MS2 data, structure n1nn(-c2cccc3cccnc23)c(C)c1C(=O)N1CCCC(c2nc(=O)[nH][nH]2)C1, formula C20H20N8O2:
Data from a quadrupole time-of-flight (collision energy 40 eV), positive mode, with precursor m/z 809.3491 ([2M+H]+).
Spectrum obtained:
405.1791 <1.00>[C20H21N8O2+] 209.0699 <0.11> 377.1730 <0.07> 334.1648 <0.07> 152.1208 <0.03>
224.0819 <0.03>
Collision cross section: 273.6
